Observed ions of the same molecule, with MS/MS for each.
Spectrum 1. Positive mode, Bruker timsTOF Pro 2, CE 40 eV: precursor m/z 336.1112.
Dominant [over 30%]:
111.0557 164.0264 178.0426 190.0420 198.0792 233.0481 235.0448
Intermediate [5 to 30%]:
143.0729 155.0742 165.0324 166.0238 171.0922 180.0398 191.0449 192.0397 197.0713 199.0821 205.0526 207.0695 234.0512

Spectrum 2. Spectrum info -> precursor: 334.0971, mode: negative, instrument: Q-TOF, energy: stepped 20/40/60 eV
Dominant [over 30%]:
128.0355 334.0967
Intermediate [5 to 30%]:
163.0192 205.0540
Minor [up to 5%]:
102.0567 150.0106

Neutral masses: 335.1039 from 336.1112 as [M+H]+, 335.1044 from 334.0971 as [M-H]-.
{"formula": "C16H18ClN3O3", "fragments": "from the [M-H]- precursor, 205.0540 C11H10ClN2-; 128.0355 C5H6NO3-", "smiles": "CC(CNC(=O)N1CCn2c(cc3ccc(Cl)cc32)C1)C(=O)O"}
